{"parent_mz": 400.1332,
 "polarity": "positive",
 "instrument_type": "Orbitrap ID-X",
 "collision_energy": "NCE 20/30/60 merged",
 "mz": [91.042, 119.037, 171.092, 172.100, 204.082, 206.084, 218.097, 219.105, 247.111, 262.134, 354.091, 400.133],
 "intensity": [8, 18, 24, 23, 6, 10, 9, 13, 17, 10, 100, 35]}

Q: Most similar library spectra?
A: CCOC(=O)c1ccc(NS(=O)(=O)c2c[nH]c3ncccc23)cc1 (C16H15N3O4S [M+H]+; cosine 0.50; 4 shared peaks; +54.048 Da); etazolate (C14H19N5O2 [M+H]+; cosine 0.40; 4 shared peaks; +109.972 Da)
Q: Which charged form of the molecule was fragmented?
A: [M+H]+
Q: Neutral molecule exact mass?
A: 399.1253
Q: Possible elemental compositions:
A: C20H18F5NO2 (+0.4 ppm), C12H23ClFN7O3S (+0.9 ppm), C20H21N3O4S (+1.6 ppm); 76 CHNOPSFCl formulas within 5 ppm
Q: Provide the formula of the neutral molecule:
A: C20H21N3O4S
Q: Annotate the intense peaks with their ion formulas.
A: 354.091 C18H16N3O3S+; 172.100 C11H12N2+; 171.092 C11H11N2+; 119.037 C7H5NO+; 91.042 C6H5N+
Q: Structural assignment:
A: CCOC(=O)c1cccc(NS(=O)(=O)c2cc(-c3cc(C)[nH]n3)ccc2C)c1
Q: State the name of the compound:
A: ETHYL 3-[2-METHYL-5-(3-METHYL-1H-PYRAZOL-5-YL)BENZENESULFONAMIDO]BENZOATE
